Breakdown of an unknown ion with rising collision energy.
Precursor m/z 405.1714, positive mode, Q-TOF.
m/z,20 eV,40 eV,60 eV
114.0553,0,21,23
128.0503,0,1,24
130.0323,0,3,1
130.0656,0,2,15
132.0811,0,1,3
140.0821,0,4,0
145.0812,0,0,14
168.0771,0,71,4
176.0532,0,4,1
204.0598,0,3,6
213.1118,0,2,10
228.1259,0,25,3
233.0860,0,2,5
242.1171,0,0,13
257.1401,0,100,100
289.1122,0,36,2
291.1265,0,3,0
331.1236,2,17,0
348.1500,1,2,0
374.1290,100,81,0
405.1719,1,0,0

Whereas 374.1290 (C17H20N5O3S+) is the most intense fragment under gentle conditions, 257.1401 (C14H17N4O+) prevails under harsh ones.
adduct: [M+H]+
fragments: 374.1290 C17H20N5O3S+; 331.1236 C16H19N4O2S+; 289.1122 C14H17N4OS+; 257.1401 C14H17N4O+
formula: C18H24N6O3S
smiles: CCc1ccccc1-n1c(SCC(=O)NC(=O)NC)nnc1N1CCOCC1
